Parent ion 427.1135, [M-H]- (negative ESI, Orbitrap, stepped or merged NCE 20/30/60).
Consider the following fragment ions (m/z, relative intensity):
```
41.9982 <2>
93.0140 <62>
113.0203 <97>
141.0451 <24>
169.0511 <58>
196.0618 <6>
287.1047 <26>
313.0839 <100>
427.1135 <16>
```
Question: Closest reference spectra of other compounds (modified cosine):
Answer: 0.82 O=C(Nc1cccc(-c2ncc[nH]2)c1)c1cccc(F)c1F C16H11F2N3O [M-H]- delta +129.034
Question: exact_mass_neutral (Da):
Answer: 428.1197
Question: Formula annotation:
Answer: C23H14F2N6O
Question: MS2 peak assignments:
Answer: 313.0839 C17H9N6O-; 113.0203 C6H3F2-; 93.0140 C6H2F-
Question: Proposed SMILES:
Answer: c1cc(-c2nnc3ccc(-c4cccc(NC(=O)c5c(F)cccc5F)c4)nn23)ccn1
